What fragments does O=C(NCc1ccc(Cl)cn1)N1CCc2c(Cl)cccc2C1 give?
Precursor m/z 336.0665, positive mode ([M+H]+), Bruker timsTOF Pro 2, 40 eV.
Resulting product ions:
m [5-30%] | 168.058, 169.017, 151.031, 176.027, 194.037, 116.062, 159.068
s [30-100%] | 126.011
Ion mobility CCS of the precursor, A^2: 179.3
